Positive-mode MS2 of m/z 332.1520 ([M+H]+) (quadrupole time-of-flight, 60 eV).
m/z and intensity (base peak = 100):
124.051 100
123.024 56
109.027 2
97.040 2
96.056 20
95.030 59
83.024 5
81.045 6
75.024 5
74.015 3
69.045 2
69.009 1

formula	C16H18FN5O2
smiles	Cn1nccc1NC(=O)N1CCN(C(=O)c2ccc(F)cc2)CC1
